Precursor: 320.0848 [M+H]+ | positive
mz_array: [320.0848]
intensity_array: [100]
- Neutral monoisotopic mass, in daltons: 319.0779
- Possible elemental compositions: C18H13N3OS (-1.3 ppm), C15H11F2N3O3 (+2.1 ppm), C19H14NO2P (+4.1 ppm), C15H14FN3O2S (-4.9 ppm); 33 CHNOPSFCl formulas within 5 ppm
- Deduce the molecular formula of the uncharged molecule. C18H13N3OS
- Instrument: Orbitrap ID-X
- Which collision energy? 20% (normalized)
